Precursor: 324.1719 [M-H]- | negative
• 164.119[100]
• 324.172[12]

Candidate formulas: C19H23N3O2 (+0.5 ppm), C12H28N3O5P (+7.7 ppm), C14H29FNO4P (-8.1 ppm); 28 CHNOPSFCl formulas within 10 ppm. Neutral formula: C19H23N3O2. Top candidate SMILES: Cc1cc(C2CCCN(C(=O)Cc3ccc4c(c3)CCO4)C2)n[nH]1. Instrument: Bruker timsTOF Pro 2. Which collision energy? 20/40/60 eV combined. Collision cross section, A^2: 176.6.
